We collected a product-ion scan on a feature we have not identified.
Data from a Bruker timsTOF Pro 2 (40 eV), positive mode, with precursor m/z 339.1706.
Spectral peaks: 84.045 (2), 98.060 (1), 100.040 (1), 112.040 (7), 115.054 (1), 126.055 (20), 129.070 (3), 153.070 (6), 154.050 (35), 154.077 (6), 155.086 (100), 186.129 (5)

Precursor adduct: [M+H]+
Which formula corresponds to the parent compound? C20H22N2O3
Write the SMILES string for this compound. CN(CCc1cccc2ccccc12)C(=O)CCN1C(=O)CCC1=O
Library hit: 3-(2,5-dioxopyrrolidin-1-yl)-N-methyl-N-[2-(naphthalen-1-yl)ethyl]propanamide
